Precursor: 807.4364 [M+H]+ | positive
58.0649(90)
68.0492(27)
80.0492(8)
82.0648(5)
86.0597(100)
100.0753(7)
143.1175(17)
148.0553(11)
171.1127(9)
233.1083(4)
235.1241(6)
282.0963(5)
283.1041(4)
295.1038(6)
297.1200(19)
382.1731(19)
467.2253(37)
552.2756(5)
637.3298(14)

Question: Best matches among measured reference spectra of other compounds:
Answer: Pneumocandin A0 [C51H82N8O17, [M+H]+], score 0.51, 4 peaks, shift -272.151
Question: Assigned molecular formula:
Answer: C42H56F2N8O6
Question: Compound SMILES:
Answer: Fc1ccc2c(CC3CC(O)CN3C(=O)C(CC)NC(=O)C(C)NC)c(-c3[nH]c4cc(F)ccc4c3CC3CC(O)CN3C(=O)C(CC)NC(=O)C(C)NC)[nH]c2c1
Question: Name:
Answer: Birinapant
Question: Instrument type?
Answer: Orbitrap ID-X, MSn scans merged into one pseudo-MS2
Question: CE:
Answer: merged NCE 20/30/40/60
